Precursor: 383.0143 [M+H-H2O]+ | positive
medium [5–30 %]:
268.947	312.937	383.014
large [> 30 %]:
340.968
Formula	C16H18BrClN2O3
Smiles	CCOC(=O)c1nc(Br)n(C(C)C)c1C(O)c1ccc(Cl)cc1
Instrument	Orbitrap ID-X
Collision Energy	20% (normalized)
